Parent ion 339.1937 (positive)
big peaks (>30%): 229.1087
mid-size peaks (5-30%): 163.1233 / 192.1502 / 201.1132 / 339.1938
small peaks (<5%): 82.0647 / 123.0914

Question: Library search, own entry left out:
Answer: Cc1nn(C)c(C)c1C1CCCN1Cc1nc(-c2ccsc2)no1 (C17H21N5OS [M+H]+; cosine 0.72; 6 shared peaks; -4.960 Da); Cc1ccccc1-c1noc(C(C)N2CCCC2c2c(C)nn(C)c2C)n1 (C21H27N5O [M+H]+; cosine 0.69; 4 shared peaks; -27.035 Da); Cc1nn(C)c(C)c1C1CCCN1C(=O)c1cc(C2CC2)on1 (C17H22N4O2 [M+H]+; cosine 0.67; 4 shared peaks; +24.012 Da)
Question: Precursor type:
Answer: [M+H]+
Question: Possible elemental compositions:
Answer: C15H31O6P (+1.8 ppm), C18H22N6O (+2.7 ppm), C20H28F2S (-4.6 ppm), C13H28FN4O3P (-5.6 ppm), C13H22F4N6 (+6.6 ppm); 35 CHNOPSFCl formulas within 10 ppm
Question: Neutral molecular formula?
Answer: C18H22N6O
Question: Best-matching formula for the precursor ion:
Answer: C18H23N6O+
Question: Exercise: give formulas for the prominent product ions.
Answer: 229.1087 C12H13N4O+; 201.1132 C11H13N4+; 192.1502 C11H18N3+; 163.1233 C10H15N2+; 82.0647 C5H8N+
Question: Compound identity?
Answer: 3-(5-{[2-(1,3,5-trimethyl-1H-pyrazol-4-yl)pyrrolidin-1-yl]methyl}-1,2,4-oxadiazol-3-yl)pyridine
Question: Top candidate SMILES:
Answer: Cc1nn(C)c(C)c1C1CCCN1Cc1nc(-c2cccnc2)no1
Question: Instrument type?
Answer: Bruker timsTOF Pro 2
Question: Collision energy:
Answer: 20 eV
Question: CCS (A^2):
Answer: 173.0
